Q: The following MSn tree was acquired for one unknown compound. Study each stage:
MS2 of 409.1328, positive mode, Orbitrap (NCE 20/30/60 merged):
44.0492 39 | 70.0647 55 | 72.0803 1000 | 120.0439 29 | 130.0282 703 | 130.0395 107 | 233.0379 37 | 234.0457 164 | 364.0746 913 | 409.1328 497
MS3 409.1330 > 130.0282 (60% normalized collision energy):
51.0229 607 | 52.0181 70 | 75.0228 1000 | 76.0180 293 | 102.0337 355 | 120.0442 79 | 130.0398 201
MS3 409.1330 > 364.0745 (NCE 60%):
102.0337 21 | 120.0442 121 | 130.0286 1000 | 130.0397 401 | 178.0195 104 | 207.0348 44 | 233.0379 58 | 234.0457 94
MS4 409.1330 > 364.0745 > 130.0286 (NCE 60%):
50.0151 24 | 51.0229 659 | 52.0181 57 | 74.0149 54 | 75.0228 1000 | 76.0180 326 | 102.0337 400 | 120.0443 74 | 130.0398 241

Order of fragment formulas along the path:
C21H21N4O3S+ -(C2H7N)-> C19H14N3O3S+ -(C11H10N2O2S)-> C8H4NO+
{"adduct": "[M+H]+", "formula": "C21H20N4O3S", "smiles": "CN(C)CCN(C(=O)c1ccc(C#N)cc1)c1nc2cc3c(cc2s1)OCCO3"}
